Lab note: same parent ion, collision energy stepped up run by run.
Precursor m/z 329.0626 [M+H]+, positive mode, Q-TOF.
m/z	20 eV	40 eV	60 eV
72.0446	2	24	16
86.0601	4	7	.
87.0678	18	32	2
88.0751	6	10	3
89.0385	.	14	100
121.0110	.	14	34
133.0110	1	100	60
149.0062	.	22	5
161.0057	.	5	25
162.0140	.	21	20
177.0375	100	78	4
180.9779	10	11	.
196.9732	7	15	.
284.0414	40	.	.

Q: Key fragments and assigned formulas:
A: 284.0414 C12H14NO3S2+, 196.9732 C8H5O2S2+, 180.9779 C8H5OS2+, 133.0110 C8H5S+, 87.0678 C4H9NO+, 72.0446 C3H6NO+
Q: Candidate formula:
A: C13H16N2O4S2
Q: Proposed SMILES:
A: COCC(C(N)=O)N(C)S(=O)(=O)c1cc2ccccc2s1
